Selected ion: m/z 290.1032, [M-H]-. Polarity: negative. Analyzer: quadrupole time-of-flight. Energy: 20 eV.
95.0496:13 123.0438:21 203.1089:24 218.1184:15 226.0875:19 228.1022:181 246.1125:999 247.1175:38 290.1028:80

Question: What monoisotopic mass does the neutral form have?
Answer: 291.1107
Question: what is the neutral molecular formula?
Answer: C15H17NO5
Question: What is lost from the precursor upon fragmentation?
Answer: CO2 (carbon dioxide) to 246.1125
Question: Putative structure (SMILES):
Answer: O=C(O)C1c2ccoc2CCN1C(=O)C1CC2CCC1O2
